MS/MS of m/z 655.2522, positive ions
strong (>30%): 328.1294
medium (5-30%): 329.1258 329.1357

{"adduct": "[2M+H]+", "neutral_mass": "327.1219", "formula": "C17H17N3O4", "fragments": "328.1294 C17H18N3O4+", "instrument": "Bruker timsTOF Pro 2", "collision_energy": "40 eV", "ccs": "288.2"}
